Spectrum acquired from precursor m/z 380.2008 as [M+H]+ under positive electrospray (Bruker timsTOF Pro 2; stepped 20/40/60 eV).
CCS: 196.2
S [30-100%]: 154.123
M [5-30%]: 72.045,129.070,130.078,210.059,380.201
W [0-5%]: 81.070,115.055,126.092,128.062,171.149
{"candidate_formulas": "C19H27ClFN5 (-1.0 ppm), C19H29N3O3S (+1.5 ppm), C17H26FN7S (-5.1 ppm); 55 CHNOPSFCl formulas within 10 ppm", "formula": "C19H29N3O3S", "smiles": "CN(C)C(=O)C1CCCC(NC2CCCc3ccc(S(N)(=O)=O)cc32)C1", "name": "N,N-dimethyl-3-[(7-sulfamoyl-1,2,3,4-tetrahydronaphthalen-1-yl)amino]cyclohexane-1-carboxamide"}
